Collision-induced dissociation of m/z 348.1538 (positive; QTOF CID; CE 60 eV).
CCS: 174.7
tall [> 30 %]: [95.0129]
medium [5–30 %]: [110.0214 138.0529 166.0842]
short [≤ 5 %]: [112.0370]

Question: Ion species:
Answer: [M+H]+
Question: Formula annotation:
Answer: C15H20F3N3O3
Question: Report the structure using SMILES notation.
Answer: CC(NC(=O)c1ccoc1)C(=O)NC1CCCN(CC(F)(F)F)C1
